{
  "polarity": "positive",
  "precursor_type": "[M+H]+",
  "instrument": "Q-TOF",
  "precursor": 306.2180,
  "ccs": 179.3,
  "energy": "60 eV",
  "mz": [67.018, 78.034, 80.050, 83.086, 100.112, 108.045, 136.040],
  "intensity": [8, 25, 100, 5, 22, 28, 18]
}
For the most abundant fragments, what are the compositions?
108.045 C6H6NO+; 80.050 C5H6N+; 78.034 C5H4N+
Neutral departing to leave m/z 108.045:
C11H22N2O
Molecular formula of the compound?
C17H27N3O2
Which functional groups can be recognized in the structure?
amide; tertiary amine; pyridine; piperidine
Write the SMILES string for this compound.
CC1CCCN(C(C)(C)CNC(=O)c2ccn(C)c(=O)c2)C1
Title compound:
1-methyl-N-[2-methyl-2-(3-methylpiperidin-1-yl)propyl]-2-oxo-1,2-dihydropyridine-4-carboxamide
